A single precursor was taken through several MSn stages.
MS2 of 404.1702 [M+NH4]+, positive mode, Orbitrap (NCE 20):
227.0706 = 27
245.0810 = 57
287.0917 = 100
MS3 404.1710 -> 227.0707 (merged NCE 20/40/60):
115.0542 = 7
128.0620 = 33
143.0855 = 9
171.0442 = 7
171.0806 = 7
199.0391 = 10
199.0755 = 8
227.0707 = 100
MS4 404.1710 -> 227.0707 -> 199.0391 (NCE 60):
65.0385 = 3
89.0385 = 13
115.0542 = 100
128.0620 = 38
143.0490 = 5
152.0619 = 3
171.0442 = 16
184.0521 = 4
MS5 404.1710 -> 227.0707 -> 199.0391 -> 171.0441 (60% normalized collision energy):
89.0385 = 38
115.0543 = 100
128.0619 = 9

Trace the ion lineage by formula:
C21H26NO7+ -(C7H15NO4)-> C14H11O3+ -(C2H4)-> C12H7O3+ -(CO)-> C11H7O2+
{"formula": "C21H22O7", "class": "Pyranocoumarins", "smiles": "CC=C(C)C(=O)OC1c2c(ccc3ccc(=O)oc23)OC(C)(C)C1OC(C)=O"}
